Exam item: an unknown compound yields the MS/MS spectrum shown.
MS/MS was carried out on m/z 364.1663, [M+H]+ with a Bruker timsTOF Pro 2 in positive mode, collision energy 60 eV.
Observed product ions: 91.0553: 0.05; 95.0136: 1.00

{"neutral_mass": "363.1583", "precursor_ion": "C21H22N3O3+", "fragments": "95.0136 C5H3O2+; 91.0553 C7H7+", "formula": "C21H21N3O3", "groups": "amide, benzene ring, pyrrolidine, furan", "smiles": "O=C(c1ccoc1)N1CC2CCCC2(c2nc(Cc3ccccc3)no2)C1"}
